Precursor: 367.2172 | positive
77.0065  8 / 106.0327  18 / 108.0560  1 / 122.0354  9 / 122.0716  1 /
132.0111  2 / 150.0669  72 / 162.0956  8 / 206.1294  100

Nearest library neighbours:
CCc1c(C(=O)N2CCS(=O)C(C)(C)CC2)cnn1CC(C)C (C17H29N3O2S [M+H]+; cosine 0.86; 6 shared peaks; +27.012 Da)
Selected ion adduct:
[M+H]+
Possible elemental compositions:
C13H25F3N8O (-1.1 ppm), C18H30N4O2S (+2.7 ppm), C15H34N4O2S2 (-6.5 ppm); 38 CHNOPSFCl formulas within 10 ppm
Based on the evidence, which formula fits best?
C18H30N4O2S
Fragment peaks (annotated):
206.1294 C11H16N3O+; 150.0669 C7H8N3O+; 106.0327 C3H8NOS+
Translate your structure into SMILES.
C(C)(C)Cn1ncc(NC(=O)N2CCS(=O)C(C)(C)CC2)c1C1CC1
Instrument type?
Bruker timsTOF Pro 2
CE:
40 eV
CCS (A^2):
189.2
